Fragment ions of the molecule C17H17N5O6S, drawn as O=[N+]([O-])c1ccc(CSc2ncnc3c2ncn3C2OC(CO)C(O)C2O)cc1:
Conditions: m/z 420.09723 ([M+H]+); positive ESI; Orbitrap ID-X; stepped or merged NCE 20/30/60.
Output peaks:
Small peaks: 120.04294	125.00429	85.02823	73.02813	69.03330	133.04906	115.03847	271.05402	420.09778 | Mid-size peaks: 106.04120	242.06278	136.03930	57.03328	241.05498	209.08283	208.07510	55.01769 | Big peaks: 288.05562	152.01526	78.04622
